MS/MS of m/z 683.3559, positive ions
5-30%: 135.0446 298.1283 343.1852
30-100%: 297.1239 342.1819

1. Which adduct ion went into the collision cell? [2M+H]+
2. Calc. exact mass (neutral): 341.1739
3. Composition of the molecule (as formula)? C19H23N3O3
4. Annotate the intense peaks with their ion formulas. 342.1819 C19H24N3O3+; 297.1239 C17H17N2O3+; 135.0446 C8H7O2+
5. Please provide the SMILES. c12ccc(CNC(=O)NCc3ccc(CN(C)C)cc3)cc1OCO2
6. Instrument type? Bruker timsTOF Pro 2
7. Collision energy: 40 eV
8. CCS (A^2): 248.3
